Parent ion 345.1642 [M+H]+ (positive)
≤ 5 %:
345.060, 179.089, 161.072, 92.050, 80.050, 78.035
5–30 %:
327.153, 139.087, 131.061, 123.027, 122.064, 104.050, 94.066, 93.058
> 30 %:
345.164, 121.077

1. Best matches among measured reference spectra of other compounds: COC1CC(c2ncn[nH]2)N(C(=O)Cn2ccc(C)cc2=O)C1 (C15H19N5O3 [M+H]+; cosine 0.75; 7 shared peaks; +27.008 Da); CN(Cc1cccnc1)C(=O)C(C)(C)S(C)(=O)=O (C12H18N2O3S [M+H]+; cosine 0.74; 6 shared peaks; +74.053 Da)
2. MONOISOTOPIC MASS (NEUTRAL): 344.1558
3. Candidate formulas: C19H24N2O2S (+3.1 ppm), C12H25FN2O8 (-7.5 ppm), C16H20N6O3 (-8.0 ppm); 62 CHNOPSFCl formulas within 10 ppm
4. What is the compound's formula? C19H24N2O2S
5. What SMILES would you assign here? CC(C)(C)c1ccc(SCC(=O)NC(CO)c2ccccn2)cc1
6. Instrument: Bruker timsTOF Pro 2
7. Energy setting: 20/40/60 eV combined
8. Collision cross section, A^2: 183.0
